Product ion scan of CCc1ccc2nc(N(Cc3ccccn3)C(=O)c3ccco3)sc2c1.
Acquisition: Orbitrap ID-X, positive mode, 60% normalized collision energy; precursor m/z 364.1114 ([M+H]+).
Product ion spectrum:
m/z 92.0492 (int. 3)  95.0125 (int. 100)  110.0598 (int. 8)  164.0527 (int. 3)  238.0561 (int. 6)  253.0795 (int. 5)
